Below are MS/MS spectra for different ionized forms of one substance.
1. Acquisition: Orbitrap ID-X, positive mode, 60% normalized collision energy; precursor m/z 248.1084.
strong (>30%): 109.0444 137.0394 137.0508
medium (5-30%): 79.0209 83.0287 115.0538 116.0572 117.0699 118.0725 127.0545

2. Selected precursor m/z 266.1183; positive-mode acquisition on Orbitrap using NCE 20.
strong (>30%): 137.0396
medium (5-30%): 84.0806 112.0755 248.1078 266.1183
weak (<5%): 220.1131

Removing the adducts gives 265.1117 from 248.1084 as [M+H-H2O]+, 265.1110 from 266.1183 as [M+H]+.
- Elemental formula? C14H16FNO3
- Give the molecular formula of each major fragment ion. from the [M+H-H2O]+ precursor, 137.0394 C8H6FO+, 109.0444 C7H6F+
- Structure, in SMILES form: Cc1cc(C(=O)N2CCCC(C(=O)O)C2)ccc1F
